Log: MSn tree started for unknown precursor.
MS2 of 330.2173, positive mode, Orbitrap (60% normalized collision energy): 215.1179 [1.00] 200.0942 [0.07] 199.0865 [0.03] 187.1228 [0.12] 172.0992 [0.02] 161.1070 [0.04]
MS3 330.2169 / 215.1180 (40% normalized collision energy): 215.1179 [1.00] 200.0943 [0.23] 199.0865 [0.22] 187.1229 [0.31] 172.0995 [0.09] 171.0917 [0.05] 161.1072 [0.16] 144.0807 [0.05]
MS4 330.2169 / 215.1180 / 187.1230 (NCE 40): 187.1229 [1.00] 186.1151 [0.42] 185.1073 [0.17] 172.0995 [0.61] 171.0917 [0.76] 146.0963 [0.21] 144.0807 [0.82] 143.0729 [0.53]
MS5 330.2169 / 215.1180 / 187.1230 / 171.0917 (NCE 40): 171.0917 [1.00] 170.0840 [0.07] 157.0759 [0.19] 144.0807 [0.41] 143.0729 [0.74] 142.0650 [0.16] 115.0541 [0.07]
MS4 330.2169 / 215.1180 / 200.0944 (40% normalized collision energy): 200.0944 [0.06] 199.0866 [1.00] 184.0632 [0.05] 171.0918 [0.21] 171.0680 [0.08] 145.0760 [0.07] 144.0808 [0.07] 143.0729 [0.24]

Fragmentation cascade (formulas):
C19H28N3O2+, minus C6H13NO gives C13H15N2O+, minus CO gives C12H15N2+, minus CH4 gives C11H11N2+
C19H28N3O2+, minus C6H13NO gives C13H15N2O+, minus CH3 gives C12H12N2O+
ADDUCT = [M+H]+
FORMULA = C19H27N3O2
SMILES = CC1CN(Cc2c(C)[nH]c3ccc(N(C)C)cc3c2=O)CC(C)O1
